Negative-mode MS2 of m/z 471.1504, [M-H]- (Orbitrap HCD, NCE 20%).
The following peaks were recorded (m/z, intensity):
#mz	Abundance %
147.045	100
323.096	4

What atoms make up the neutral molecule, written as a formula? C21H28O12. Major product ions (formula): 147.045 C9H7O2-. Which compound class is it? Cinnamic acids and derivatives / Cinnamic acid esters. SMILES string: O=C(C=Cc1ccccc1)OC1C(CO)OC(CO)(OC2OC(CO)C(O)C(O)C2O)C1O.
